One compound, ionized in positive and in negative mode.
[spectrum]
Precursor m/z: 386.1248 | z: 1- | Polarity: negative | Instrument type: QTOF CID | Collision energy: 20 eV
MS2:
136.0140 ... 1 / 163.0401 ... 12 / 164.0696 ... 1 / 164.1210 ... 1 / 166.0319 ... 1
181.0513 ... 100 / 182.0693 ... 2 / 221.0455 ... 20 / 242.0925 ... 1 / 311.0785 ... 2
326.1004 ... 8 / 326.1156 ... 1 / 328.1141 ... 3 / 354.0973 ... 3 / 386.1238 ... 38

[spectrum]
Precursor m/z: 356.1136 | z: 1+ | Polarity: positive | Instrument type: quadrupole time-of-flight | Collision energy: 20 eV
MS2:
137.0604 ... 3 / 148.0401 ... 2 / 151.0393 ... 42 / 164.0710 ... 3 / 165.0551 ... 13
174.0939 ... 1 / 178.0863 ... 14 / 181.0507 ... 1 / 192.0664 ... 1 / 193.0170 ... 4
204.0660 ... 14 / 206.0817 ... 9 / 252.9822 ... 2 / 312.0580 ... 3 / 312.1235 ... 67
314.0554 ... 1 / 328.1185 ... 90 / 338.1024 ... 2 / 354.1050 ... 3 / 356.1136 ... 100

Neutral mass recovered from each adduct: 387.1321 from 386.1248 as [M-H]-, 387.1325 from 356.1136 as [M+H-CH3OH]+.
FORMULA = C20H21NO7
FRAGMENTS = from the [M+H-CH3OH]+ precursor, 328.1185 C18H18NO5+, 312.1235 C18H18NO4+, 204.0660 C11H10NO3+, 178.0863 C10H12NO2+, 151.0393 C8H7O3+
SMILES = c1cc(C(=O)OC)c(OCC(=O)Nc2ccc3c(c2)OCCCO3)cc1OC
